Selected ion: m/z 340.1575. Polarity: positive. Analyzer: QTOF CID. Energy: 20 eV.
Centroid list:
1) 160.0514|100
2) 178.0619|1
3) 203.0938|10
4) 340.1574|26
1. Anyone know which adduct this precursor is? [M+H]+
2. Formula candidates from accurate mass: C18H18FN5O (+2.0 ppm), C13H25NO9 (-8.0 ppm), C16H28Cl2FNO (-8.8 ppm); 43 CHNOPSFCl formulas within 10 ppm
3. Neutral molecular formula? C18H18FN5O
4. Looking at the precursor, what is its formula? C18H19FN5O+
5. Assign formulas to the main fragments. 203.0938 C10H11N4O+, 160.0514 C8H6N3O+
6. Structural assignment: Cc1ccn2ncc(C(=O)N3CCNCC3c3cccc(F)c3)c2n1
